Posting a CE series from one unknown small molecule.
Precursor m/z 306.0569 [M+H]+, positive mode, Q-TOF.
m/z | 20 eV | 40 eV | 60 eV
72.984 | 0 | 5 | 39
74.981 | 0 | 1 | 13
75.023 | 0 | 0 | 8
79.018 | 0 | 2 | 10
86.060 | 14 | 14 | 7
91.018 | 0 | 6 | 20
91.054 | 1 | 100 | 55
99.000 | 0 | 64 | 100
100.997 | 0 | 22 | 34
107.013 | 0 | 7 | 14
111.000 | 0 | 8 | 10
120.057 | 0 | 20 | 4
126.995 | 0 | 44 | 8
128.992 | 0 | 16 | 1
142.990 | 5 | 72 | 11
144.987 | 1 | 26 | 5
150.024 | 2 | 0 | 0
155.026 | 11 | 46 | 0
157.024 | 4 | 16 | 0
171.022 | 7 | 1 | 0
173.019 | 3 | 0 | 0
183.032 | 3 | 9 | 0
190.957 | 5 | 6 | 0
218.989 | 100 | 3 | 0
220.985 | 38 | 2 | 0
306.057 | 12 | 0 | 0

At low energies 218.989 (C8H8ClO3S+) dominates the spectrum; 99.000 (C5H4Cl+) does so at high energies.
- For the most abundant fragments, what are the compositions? 218.989 C8H8ClO3S+; 155.026 C8H8ClO+; 126.995 C6H4ClO+; 111.000 C6H4Cl+; 99.000 C5H4Cl+; 91.054 C7H7+; 91.018 C6H3O+; 86.060 C4H8NO+
- Predicted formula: C12H16ClNO4S
- So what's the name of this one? 4-(4-chloro-3-ethoxybenzenesulfonyl)morpholine
- Give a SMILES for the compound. O(CC)c1cc(S(=O)(=O)N2CCOCC2)ccc1Cl
